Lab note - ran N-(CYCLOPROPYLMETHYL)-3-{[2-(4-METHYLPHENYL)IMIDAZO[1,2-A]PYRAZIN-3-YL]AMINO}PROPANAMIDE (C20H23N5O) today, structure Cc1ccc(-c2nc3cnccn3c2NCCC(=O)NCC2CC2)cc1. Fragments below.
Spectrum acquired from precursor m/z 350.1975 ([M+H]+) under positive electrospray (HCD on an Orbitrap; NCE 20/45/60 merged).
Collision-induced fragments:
80.0367 [4] "C4H4N2+"
97.0395 [6] "C4H5N2O+"
106.0397 [6]
198.1023 [17]
210.1025 [3] "C13H12N3+"
221.0822 [14] "C13H9N4+"
222.0901 [4]
224.1056 [5]
235.0979 [6] "C14H11N4+"
237.1133 [78] "C14H13N4+"
251.0927 [2]
350.1968 [100] "C20H24N5O+"
